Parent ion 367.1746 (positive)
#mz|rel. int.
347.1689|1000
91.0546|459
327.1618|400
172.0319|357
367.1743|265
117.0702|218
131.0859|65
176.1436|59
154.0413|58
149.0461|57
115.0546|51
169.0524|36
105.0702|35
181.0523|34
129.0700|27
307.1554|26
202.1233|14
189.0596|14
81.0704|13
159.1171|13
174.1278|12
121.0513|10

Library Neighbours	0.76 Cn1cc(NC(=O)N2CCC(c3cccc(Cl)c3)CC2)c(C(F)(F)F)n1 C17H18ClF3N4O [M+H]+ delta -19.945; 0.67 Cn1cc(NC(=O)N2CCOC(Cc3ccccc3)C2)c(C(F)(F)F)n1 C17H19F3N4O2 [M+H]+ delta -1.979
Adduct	[M+H]+
Neutral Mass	366.1667
Formula	C18H21F3N4O
Fragments	347.1689 C18H21F2N4O+, 327.1618 C18H20FN4O+, 91.0546 C7H7+
Diagnostic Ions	91.0546 = benzyl/tropylium
Rdbe	9
Smiles	Cn1cc(NC(=O)N2CCC(Cc3ccccc3)CC2)c(C(F)(F)F)n1
Instrument	Bruker timsTOF Pro 2
Collision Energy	20/40/60 eV combined
Ccs	188.7
